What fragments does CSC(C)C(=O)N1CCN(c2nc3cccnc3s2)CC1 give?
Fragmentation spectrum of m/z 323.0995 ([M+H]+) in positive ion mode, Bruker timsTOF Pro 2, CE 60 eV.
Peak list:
178.044 (21, C8H8N3S+), 176.029 (24, C8H6N3S+), 164.029 (100, C7H6N3S+), 151.030 (15), 150.025 (26), 137.018 (21, C6H5N2S+), 136.010 (11, C6H4N2S+), 75.026 (9, C3H7S+)
Ion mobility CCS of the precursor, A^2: 178.6
